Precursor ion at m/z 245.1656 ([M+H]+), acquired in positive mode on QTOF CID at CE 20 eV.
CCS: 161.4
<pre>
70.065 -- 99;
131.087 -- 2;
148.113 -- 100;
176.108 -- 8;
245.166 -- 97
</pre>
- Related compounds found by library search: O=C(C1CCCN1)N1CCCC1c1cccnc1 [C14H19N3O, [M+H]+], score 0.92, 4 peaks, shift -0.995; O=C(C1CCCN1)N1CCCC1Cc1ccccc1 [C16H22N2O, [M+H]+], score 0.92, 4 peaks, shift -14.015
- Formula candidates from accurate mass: C12H21FN2O2 (-1.6 ppm), C15H20N2O (+3.1 ppm), C13H25O2P (-3.7 ppm), C14H25ClO (-4.4 ppm), C8H17FN8 (+9.4 ppm); 6 CHNOPSFCl formulas within 10 ppm
- Neutral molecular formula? C15H20N2O
- Assign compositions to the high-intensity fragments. 176.108 C11H14NO+; 148.113 C10H14N+; 70.065 C4H8N+
- What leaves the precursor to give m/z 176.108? C4H7N
- Telltale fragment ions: 70.065 = pyrrolinium (proline/pyrrolidine immonium)
- Any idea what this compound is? 3-phenyl-1-[(2S)-pyrrolidine-2-carbonyl]pyrrolidine
- Structure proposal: O=C(C1CCCN1)N1CCC(c2ccccc2)C1
